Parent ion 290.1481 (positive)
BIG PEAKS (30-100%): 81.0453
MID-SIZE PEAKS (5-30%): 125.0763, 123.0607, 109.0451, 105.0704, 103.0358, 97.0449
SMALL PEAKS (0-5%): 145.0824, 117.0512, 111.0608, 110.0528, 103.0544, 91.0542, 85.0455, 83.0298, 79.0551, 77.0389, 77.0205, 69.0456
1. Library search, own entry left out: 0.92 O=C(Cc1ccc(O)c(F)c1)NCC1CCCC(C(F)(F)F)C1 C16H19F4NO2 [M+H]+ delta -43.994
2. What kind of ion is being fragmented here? [M+H]+
3. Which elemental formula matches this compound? C13H18F3N3O
4. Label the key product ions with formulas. 125.0763 C8H10F+; 123.0607 C8H8F+; 109.0451 C7H6F+; 97.0449 C6H6F+; 81.0453 C4H5N2+
5. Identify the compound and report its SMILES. O=C(CC1CCC(C(F)(F)F)CC1)NCc1ncc[nH]1
6. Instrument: Bruker timsTOF Pro 2
7. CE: 60 eV
8. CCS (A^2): 165.0
